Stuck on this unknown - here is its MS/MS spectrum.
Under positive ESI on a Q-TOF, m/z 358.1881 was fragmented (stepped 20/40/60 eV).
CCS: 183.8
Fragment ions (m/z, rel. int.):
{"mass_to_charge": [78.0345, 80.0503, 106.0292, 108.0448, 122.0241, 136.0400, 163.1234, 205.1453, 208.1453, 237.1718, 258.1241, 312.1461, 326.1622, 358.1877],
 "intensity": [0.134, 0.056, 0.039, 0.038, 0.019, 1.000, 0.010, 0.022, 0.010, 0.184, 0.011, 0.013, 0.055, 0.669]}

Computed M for [M+H]+: 358.1881 - 1.0073 = 357.1808
43 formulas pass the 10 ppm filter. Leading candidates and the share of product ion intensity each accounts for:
C18H23N5O3 +2.1 ppm, 100%
C13H24ClN9O +4.4 ppm, 100%
C12H24N9O2P +4.9 ppm, 100%
Tie-break: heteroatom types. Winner C18H23N5O3 (+2.1 ppm, RDBE 10); runner-up C13H24ClN9O needs more element kinds.
So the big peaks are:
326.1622 C17H20N5O2+, loss of methanol (CH4O)
136.0400 C7H6NO2+, loss of C11H18N4O
108.0448 C6H6NO+, loss of C12H18N4O2
106.0292 C6H4NO+, loss of C12H20N4O2
80.0503 C5H6N+, loss of C13H18N4O3
78.0345 C5H4N+, loss of C13H20N4O3
The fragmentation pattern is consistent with COCc1n[nH]c(C2CN(C(=O)c3cccnc3OC)CC2C2CC2)n1, formula C18H23N5O3.
Isomers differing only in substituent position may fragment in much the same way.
